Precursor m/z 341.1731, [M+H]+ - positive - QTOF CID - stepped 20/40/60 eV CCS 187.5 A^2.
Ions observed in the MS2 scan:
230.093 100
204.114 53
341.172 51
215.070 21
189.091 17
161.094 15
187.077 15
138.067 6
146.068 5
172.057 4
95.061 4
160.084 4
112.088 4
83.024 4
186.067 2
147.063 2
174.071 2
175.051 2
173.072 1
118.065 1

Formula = C17H20N6O2
Smiles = c1(CNC(=O)Nc2cc(-c3cccc(OC)c3)nn2C)ccnn1C
